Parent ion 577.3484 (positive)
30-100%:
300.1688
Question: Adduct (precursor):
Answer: [2M+Na]+
Question: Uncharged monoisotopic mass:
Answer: 277.1790
Question: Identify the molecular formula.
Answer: C15H23N3O2
Question: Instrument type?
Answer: Bruker timsTOF Pro 2
Question: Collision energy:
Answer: stepped 20/40/60 eV
Question: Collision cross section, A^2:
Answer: 243.8
